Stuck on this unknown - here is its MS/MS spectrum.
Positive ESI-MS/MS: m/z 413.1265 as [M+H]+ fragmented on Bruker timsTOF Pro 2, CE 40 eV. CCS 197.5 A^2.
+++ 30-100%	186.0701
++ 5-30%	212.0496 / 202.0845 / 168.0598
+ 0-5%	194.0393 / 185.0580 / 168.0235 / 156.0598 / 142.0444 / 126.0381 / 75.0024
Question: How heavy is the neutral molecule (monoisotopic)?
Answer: 412.1181
Question: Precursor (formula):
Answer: C18H20F3N4O2S+
Question: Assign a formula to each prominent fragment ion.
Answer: 202.0845 C10H11F3N+, 186.0701 C7H12N3OS+
Question: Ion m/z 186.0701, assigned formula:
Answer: C7H12N3OS+
Question: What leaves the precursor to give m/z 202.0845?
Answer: C8H9N3O2S
Question: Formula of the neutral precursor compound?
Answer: C18H19F3N4O2S
Question: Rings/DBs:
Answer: 10
Question: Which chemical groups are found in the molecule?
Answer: urea, benzene ring, trifluoromethyl
Question: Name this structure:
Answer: 1-[5-(oxan-4-yl)-1,3,4-thiadiazol-2-yl]-3-{1-[4-(trifluoromethyl)phenyl]cyclopropyl}urea
Question: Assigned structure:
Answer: O=C(Nc1nnc(C2CCOCC2)s1)NC1(c2ccc(C(F)(F)F)cc2)CC1
